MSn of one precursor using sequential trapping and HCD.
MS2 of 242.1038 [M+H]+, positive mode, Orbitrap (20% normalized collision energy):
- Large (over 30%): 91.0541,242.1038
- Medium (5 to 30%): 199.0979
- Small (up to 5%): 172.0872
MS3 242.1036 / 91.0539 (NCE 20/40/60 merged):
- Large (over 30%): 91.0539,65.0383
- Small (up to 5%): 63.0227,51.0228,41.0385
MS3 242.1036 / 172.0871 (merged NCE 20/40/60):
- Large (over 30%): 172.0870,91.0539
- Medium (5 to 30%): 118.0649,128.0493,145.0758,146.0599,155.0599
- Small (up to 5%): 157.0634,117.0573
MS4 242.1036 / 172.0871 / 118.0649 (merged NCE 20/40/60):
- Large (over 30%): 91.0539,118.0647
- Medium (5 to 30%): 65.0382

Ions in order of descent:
C12H12N5O+, minus C5H5N5O gives C7H7+
{"formula": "C12H11N5O", "smiles": "Nc1nc(OCc2ccccc2)c2[nH]cnc2n1", "name": "o6-benzylguanine"}
